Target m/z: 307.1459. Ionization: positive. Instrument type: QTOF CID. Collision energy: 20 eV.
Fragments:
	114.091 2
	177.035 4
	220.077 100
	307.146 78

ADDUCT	[M+H]+
FORMULA	C16H19FN2O3
NEUTRAL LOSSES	C4H9NO (morpholine) to 220.077
SMILES	O=C(NCCN1CCOCC1)C1=Cc2cc(F)ccc2OC1
NAME	6-fluoro-N-[2-(morpholin-4-yl)ethyl]-2H-chromene-3-carboxamide
